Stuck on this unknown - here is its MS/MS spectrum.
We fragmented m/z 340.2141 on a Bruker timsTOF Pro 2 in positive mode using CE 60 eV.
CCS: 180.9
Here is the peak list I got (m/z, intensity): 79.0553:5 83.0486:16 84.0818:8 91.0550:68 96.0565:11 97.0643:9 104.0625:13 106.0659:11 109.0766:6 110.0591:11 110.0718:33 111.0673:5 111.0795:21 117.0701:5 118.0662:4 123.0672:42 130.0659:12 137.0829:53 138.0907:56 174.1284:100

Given [M+H]+, one obtains M = 340.2141 - 1.0073 = 339.2068 Da.
Against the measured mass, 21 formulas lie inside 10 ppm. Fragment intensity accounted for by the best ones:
C16H26FN5O2 -0.7 ppm, 100%
C17H30N3O2P -2.2 ppm, 66%
C19H25N5O +2.7 ppm, 100%
C16H29N5OS -7.2 ppm, 100%
Tied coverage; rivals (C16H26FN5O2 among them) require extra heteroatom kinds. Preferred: C19H25N5O, +2.7 ppm, RDBE 10.
Breaking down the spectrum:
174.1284 C12H16N+, loss of C7H10N4O
138.0907 C8H12NO+, loss of C11H14N4
137.0829 C6H9N4+, loss of C13H17NO
123.0672 C5H7N4+, loss of C14H19NO
91.0550 C7H7+, loss of C12H19N5O; benzyl/tropylium
Annotated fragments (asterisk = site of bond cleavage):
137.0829 *N1CCn2c(C)nnc2C1
123.0672 *c1nnc2n1CCN(*)C2
91.0550 *C(*)c1ccccc1
Candidate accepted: Cc1nnc2n1CCN(C(C(=O)N1CCCCC1)c1ccccc1)C2, C19H25N5O.
